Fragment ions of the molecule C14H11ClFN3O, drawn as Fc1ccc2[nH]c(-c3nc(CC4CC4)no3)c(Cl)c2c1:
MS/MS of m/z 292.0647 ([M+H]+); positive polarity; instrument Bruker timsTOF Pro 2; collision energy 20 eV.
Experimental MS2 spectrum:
strong (>30%): 195.9964 97.0765 [C5H9N2+]
medium (5-30%): 256.0886 [C14H11FN3O+] 292.0649 [C14H12ClFN3O+] 257.0954 [C14H12FN3O+] 183.0126 229.1014 [C13H12FN3+] 242.0730 [C13H9FN3O+]
